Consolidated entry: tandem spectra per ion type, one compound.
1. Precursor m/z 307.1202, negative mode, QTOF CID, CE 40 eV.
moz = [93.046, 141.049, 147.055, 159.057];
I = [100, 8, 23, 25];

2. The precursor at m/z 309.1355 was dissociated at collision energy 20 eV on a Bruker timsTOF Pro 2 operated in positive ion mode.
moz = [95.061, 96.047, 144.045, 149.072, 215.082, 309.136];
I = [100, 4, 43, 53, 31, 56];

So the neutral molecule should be 308.1275 from 307.1202 as [M-H]-, 308.1282 from 309.1355 as [M+H]+.
1. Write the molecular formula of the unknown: C17H16N4O2
2. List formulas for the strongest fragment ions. from the [M+H]+ precursor, 215.082 C12H11N2O2+; 149.072 C8H9N2O+; 144.045 C9H6NO+; 95.061 C5H7N2+
3. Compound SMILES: O=C(CCNC(=O)c1ccc2[nH]ccc2c1)Nc1ccncc1
4. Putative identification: 3-[(1H-indol-5-yl)formamido]-N-(pyridin-4-yl)propanamide
